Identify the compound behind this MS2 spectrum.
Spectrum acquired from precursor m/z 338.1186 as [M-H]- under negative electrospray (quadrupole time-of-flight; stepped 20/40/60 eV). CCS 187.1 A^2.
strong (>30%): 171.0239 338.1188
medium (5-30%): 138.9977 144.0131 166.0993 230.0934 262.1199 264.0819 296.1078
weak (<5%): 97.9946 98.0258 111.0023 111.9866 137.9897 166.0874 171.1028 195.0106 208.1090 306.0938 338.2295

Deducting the [M-H]- adduct from the precursor gives 338.1186 + 1.0073 = 339.1259 Da.
58 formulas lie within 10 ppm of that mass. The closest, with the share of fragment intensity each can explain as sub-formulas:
C13H15F2N7O2 +1.0 ppm, 82%
C15H21N3O4S +1.8 ppm, 99%
C10H22ClN7O2S +4.3 ppm, 97%
C9H22N7O3PS +4.8 ppm, 98%
C13H18FN7OS -5.5 ppm, 87%
The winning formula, C15H21N3O4S, shows a +1.8 ppm deviation and RDBE 7.
My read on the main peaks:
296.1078 C13H18N3O3S-, loss of ketene (C2H2O)
264.0819 C12H14N3O2S-, loss of C3H6O2
166.0874 C9H12NO2-, loss of C6H8N2O2S
144.0131 C5H6NO2S-, loss of C10H14N2O2
138.9977 C5H3N2OS-, loss of C10H17NO3
111.9866 C4H2NOS-, loss of C11H18N2O3
Interpreted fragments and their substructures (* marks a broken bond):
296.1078 *NC(C(=O)Nc1nc(CC(=O)OC)cs1)C1CCCC1
264.0819 *c1csc(NC(=O)C(NC(C)=O)C2CCCC2)n1
166.0874 *C(=O)C(NC(C)=O)C1CCCC1
144.0131 *OC(=O)Cc1csc(*)n1
Conclusion: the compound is COC(=O)Cc1csc(NC(=O)C(NC(C)=O)C2CCCC2)n1, formula C15H21N3O4S.
